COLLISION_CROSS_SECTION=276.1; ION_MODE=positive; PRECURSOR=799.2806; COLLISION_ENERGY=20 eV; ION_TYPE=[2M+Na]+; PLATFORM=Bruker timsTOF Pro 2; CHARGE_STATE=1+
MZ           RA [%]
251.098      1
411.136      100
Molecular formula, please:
C18H18F2N6O2
SMILES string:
O=C(Nc1nc2ccccn2n1)NC1CCN(c2ccccc2OC(F)F)C1
What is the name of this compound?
3-{1-[2-(difluoromethoxy)phenyl]pyrrolidin-3-yl}-1-{[1,2,4]triazolo[1,5-a]pyridin-2-yl}urea
